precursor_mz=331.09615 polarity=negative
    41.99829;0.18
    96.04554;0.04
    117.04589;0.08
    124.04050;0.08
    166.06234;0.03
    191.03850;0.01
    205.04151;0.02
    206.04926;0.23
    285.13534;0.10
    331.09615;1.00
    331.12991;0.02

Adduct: [M-H]-
Candidate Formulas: C22H17FS (-0.2 ppm), C12H15F3N6S (+1.0 ppm), C16H17ClN4O2 (-1.7 ppm), C11H17ClF4N4O (+2.2 ppm), C10H17F4N4O2P (+2.7 ppm); 42 CHNOPSFCl formulas within 5 ppm
Formula: C16H17ClN4O2
Rdbe: 10
Smiles: Cc1cn(-c2ccc(Cl)cc2)nc1NC(=O)C1CCNC(=O)C1
Instrument: Orbitrap ID-X
Collision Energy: merged NCE 20/45/60
